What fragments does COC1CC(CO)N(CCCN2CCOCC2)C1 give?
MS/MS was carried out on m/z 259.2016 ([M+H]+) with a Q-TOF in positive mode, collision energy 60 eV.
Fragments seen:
faint: 83.049 [C5H7O+]; 112.077 [C6H10NO+]
moderate: 70.064 [C4H8N+]; 72.081 [C4H10N+]; 86.060 [C4H8NO+]; 128.107 [C7H14NO+]; 144.102 [C7H14NO2+]
intense: 100.076 [C5H10NO+]
